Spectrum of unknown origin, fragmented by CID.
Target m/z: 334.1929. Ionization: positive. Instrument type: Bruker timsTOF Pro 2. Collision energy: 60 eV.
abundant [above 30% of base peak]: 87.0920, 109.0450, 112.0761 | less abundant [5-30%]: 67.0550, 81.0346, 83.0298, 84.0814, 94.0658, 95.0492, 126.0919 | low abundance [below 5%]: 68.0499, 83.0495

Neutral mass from [M+H]+: 334.1929 - 1.0073 = 333.1856 Da.
Of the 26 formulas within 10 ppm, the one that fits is C18H24FN3O2 (+1.1 ppm, RDBE 8).
Peak-by-peak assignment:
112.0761 C6H10NO+, loss of C12H15FN2O
109.0450 C7H6F+, loss of C11H19N3O2; fluorobenzyl
95.0492 C6H7O+, loss of C12H18FN3O
87.0920 C4H11N2+, loss of C14H14FNO2
67.0550 C5H7+, loss of C13H18FN3O2
Substructures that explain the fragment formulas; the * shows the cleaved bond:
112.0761 *C1CCNC(=O)CC1
109.0450 *Cc1cccc(F)c1
87.0920 *N1CCN(*)CC1
Result: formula C18H24FN3O2, SMILES O=C1CCC(N2CCN(C(=O)Cc3cccc(F)c3)CC2)CCN1
